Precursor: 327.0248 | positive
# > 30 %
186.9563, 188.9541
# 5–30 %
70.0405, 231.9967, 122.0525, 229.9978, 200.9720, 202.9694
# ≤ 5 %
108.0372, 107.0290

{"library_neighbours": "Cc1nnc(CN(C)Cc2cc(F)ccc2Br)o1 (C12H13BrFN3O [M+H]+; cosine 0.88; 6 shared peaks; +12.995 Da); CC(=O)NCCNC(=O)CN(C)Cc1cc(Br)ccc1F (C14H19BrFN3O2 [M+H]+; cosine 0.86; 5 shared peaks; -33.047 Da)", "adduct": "[M+H]+", "formula": "C12H12BrFN4O", "smiles": "CC(C(=O)NCc1cc(Br)ccc1F)n1cncn1", "instrument": "Bruker timsTOF Pro 2", "collision_energy": "40 eV", "ccs": "170.6"}
